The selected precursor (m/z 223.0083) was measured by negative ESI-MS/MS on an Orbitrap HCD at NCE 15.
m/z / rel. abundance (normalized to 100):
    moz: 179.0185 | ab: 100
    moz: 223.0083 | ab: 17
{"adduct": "[M-H]-", "candidate_formulas": "C7H9FO5S (+0.5 ppm), C6H7F2N2O3P (-2.9 ppm), C7H7ClF2N2O2 (-3.7 ppm); 9 CHNOPSFCl formulas within 5 ppm", "formula": "C7H7ClF2N2O2", "neutral_losses": "CO2 (carbon dioxide) to 179.0185", "smiles": "Cc1c(Cl)c(C(F)F)nn1CC(=O)O"}
